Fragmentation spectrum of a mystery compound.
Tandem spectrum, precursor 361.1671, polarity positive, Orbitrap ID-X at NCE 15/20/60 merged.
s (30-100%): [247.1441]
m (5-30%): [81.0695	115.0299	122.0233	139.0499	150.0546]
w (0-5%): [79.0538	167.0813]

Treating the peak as [M+H]+ leaves a neutral of 361.1671 - 1.0073 = 360.1598 Da.
Accurate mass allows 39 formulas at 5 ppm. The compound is C18H21FN4O3 (+0.2 ppm, 10 rings plus double bonds).
Fragment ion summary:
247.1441 C14H19N2O2+, loss of C4H3FN2O
167.0813 C8H11N2O2+, loss of C10H11FN2O
150.0546 C8H8NO2+, loss of C10H14FN3O
139.0499 C6H7N2O2+, loss of C12H15FN2O
122.0233 C6H4NO2+, loss of C12H18FN3O
115.0299 C4H4FN2O+, loss of C14H18N2O2
81.0695 C6H9+, loss of C12H13FN4O3
Match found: C18H21FN4O3 / c1cc(OCC)ncc1C(=O)NC1CCC(Oc2ncc(F)cn2)CC1
